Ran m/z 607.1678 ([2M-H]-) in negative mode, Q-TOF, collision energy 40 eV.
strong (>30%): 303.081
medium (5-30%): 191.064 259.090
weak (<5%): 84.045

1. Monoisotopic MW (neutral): 304.0882
2. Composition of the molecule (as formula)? C15H16N2O3S
3. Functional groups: carboxylic acid; amide; benzene ring; thiazole
4. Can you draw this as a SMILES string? C(CCNC(=O)C1CC1C(=O)O)c1nc2ccccc2s1
5. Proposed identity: 2-{[3-(1,3-benzothiazol-2-yl)propyl]carbamoyl}cyclopropane-1-carboxylic acid
